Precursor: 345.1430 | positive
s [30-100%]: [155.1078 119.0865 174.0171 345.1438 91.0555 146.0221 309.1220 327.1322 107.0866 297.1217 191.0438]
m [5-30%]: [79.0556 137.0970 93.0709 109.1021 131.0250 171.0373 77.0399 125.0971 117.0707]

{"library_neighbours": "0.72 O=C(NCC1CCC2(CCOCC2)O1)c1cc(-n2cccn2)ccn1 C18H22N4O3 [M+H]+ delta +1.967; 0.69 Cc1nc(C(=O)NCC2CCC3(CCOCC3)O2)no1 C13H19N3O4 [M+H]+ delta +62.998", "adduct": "[M+H]+", "neutral_mass": "344.1348", "formula": "C16H19F3N2O3", "smiles": "O=C(NCC12CCCC(CO)(CO1)C2)c1cccnc1C(F)(F)F", "instrument": "Bruker timsTOF Pro 2", "collision_energy": "stepped 20/40/60 eV", "ccs": "170.0"}
